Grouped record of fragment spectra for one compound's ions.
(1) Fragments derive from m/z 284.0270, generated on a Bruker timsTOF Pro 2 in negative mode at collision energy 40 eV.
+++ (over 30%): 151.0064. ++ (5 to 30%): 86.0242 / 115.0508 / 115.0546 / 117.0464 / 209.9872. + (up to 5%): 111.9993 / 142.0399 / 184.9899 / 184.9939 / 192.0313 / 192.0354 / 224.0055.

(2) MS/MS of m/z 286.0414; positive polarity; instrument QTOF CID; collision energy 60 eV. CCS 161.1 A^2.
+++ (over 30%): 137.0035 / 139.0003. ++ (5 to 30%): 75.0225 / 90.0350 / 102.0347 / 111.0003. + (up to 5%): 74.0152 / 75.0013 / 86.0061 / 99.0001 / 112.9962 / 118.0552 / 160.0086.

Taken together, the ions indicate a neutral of 285.0343 from 284.0270 as [M-H]-; 285.0341 from 286.0414 as [M+H]+.
Formula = C11H12ClN3O2S
Fragments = from the [M+H]+ precursor, 111.0003 C6H4Cl+, 75.0225 C6H3+
Smiles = OCC(O)CNc1nnc(-c2ccccc2Cl)s1
